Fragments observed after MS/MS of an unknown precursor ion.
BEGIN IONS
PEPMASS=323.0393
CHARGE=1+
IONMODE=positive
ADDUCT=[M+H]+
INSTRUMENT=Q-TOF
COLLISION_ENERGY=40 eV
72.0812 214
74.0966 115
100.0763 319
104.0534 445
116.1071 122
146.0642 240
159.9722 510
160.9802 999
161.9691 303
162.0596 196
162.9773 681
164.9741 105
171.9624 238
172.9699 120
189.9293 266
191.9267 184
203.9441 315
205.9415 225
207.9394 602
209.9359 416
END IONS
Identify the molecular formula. C12H16Cl2N2O2S
Substructure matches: amide; pyridine; aryl chloride
Annotation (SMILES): CCN(CC)C(=O)CS(=O)Cc1ncc(Cl)cc1Cl
